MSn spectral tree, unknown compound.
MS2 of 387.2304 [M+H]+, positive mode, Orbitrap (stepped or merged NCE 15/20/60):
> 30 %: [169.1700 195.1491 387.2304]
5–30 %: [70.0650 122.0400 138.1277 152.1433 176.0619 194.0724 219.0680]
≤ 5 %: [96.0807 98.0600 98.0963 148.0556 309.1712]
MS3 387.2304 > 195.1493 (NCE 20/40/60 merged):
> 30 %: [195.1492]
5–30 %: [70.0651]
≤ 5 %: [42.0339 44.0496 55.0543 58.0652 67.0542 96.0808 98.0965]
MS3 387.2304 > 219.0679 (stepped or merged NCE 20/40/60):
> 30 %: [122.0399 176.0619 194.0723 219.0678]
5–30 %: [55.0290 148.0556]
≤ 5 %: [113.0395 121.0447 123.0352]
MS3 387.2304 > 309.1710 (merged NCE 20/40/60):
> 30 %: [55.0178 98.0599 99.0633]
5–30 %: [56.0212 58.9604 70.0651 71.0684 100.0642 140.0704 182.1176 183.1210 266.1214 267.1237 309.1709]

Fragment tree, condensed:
C20H28FN6O+ -(C9H9FN4)-> C11H19N2O+
C20H28FN6O+ -(C10H20N2)-> C10H8FN4O+
C20H28FN6O+ -(C2H7FN2)-> C18H21N4O+
{"formula": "C20H27FN6O", "smiles": "CN1CCC(C2CCN(C(=O)NCc3nc(-c4ccc(F)cc4)n[nH]3)C2)CC1", "name": "N-{[3-(4-fluorophenyl)-1H-1,2,4-triazol-5-yl]methyl}-3-(1-methylpiperidin-4-yl)pyrrolidine-1-carboxamide"}
